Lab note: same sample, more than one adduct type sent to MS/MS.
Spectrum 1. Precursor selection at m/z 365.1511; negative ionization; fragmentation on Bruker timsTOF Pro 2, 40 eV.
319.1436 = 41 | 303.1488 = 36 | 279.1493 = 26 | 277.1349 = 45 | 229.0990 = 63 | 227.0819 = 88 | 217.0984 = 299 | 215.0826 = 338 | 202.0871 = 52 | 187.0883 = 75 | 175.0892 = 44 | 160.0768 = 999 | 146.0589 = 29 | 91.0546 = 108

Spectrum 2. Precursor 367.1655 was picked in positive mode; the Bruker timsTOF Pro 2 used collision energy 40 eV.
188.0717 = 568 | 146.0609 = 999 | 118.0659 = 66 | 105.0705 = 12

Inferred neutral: 366.1584 from 365.1511 as [M-H]-; 366.1582 from 367.1655 as [M+H]+
{"formula": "C21H22N2O4", "fragments": "from the [M-H]- precursor, 227.0819 C13H11N2O2-, 217.0984 C12H13N2O2-, 215.0826 C12H11N2O2-, 160.0768 C10H10NO-, 91.0546 C7H7-", "smiles": "CC(=O)N1CCc2cc(C(=O)N(CCc3ccccc3)CC(=O)O)ccc21"}
